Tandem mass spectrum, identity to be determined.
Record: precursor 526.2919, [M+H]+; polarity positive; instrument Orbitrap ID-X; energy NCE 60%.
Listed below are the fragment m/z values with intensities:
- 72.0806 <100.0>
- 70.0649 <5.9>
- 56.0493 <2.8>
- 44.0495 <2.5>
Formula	C30H35N7O2
Name	Almonertinib
Smiles	C=CC(=O)Nc1cc(Nc2nccc(-c3cn(C4CC4)c4ccccc34)n2)c(OC)cc1N(C)CCN(C)C
